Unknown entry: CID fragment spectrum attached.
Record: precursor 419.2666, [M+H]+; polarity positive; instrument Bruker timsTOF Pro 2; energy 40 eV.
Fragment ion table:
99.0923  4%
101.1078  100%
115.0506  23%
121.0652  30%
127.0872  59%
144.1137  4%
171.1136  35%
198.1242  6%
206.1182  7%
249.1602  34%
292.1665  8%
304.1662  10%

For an [M+H]+ ion, the uncharged species has mass 419.2666 - 1.0073 = 418.2593 Da.
Candidates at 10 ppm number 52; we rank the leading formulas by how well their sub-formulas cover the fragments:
C15H34N10O2S +1.5 ppm, 100%
C20H31FN8O -2.8 ppm, 100%
C22H34N4O4 +3.2 ppm, 100%
Coverage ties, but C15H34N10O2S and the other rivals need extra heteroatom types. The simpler C22H34N4O4 is right (+3.2 ppm; RDBE 8).
Fragment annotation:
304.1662 C16H22N3O3+, loss of C6H13NO
292.1665 C15H22N3O3+, loss of C7H13NO
249.1602 C14H21N2O2+, loss of C8H14N2O2
206.1182 C12H16NO2+, loss of C10H19N3O2
171.1136 C8H15N2O2+, loss of C14H20N2O2
127.0872 C6H11N2O+, loss of C16H24N2O3
121.0652 C8H9O+, loss of C14H26N4O3
115.0506 C4H7N2O2+, loss of C18H28N2O2
101.1078 C5H13N2+, loss of C17H22N2O4
Product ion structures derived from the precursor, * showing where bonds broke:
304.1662 *CNC(=O)N1CCCN(C(=O)Cc2ccccc2OC)CC1
292.1665 *NC(=O)N1CCCN(C(=O)Cc2ccccc2OC)CC1
249.1602 *N1CCCN(C(=O)Cc2ccccc2OC)CC1
171.1136 *C(=O)NCCC(=O)NC(C)CC
What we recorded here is N-(butan-2-yl)-3-({4-[2-(2-methoxyphenyl)acetyl]-1,4-diazepane-1-carbonyl}amino)propanamide, with formula C22H34N4O4 and SMILES C(=O)(Cc1ccccc1OC)N1CCCN(C(=O)NCCC(=O)NC(C)CC)CC1.
